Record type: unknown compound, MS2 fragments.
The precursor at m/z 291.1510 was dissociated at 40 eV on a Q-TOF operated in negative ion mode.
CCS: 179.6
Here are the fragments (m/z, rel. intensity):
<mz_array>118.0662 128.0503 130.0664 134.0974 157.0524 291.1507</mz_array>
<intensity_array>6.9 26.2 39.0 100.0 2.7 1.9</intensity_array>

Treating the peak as [M-H]- leaves a neutral of 291.1510 + 1.0073 = 292.1583 Da.
Mass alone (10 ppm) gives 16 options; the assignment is C19H20N2O, error +2.4 ppm, RDBE 11.
Proposed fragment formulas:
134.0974 C9H12N-, loss of C10H7NO
130.0664 C9H8N-, loss of C10H11NO
128.0503 C9H6N-, loss of C10H13NO
118.0662 C8H8N-, loss of C11H11NO
So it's CC(C)c1ccc(NC(=O)Cc2c[nH]c3ccccc23)cc1, which fits C19H20N2O.
